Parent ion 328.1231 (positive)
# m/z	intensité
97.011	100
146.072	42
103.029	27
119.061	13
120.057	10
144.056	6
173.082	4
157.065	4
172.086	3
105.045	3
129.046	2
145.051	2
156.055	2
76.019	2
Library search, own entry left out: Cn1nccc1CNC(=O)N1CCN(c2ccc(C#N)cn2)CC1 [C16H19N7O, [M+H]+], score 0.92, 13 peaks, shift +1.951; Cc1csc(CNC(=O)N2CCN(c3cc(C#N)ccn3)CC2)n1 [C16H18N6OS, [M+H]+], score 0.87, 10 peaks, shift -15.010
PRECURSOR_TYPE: [M+H]+
Neutral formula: C16H17N5OS
Q: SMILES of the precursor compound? N1(C(=O)NCc2cccs2)CCN(c2cc(C#N)ccn2)CC1
MS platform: Bruker timsTOF Pro 2
CE: 60 eV
Collision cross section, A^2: 166.6
